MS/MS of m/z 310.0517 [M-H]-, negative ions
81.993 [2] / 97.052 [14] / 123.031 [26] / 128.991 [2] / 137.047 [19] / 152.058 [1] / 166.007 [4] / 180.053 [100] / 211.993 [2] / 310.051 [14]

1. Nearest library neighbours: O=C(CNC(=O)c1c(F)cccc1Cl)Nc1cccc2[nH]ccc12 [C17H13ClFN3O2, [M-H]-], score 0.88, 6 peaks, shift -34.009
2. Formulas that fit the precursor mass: C13H15ClN3O2P (-0.2 ppm), C12H11ClFN5O2 (+1.4 ppm), C10H7F6N5 (-5.1 ppm), C11H14N5O2PS (-5.2 ppm), C8H15FN5O3PS (-8.8 ppm); 65 CHNOPSFCl formulas within 10 ppm
3. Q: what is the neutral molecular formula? C12H11ClFN5O2
4. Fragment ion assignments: 180.053 C6H6N5O2-, 137.047 C5H5N4O-, 123.031 C4H3N4O-
5. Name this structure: 2-[(2-chloro-6-fluorophenyl)formamido]-N-(5-methyl-1H-1,2,4-triazol-3-yl)acetamide
6. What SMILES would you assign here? Cc1nc(NC(=O)CNC(=O)c2c(F)cccc2Cl)n[nH]1
7. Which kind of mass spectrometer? Bruker timsTOF Pro 2
8. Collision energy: stepped 20/40/60 eV
9. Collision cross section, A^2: 172.9
